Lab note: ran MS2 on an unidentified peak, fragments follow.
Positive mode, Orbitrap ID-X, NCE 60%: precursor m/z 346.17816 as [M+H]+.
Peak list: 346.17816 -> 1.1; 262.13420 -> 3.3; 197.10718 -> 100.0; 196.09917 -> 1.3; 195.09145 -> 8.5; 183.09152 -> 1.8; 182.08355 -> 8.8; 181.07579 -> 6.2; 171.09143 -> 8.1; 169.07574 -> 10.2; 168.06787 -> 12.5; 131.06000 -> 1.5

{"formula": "C19H19N7", "smiles": "C1(c2ccc3cccnc3n2)CCN(c2cc(C)nc3ncnn23)CC1"}
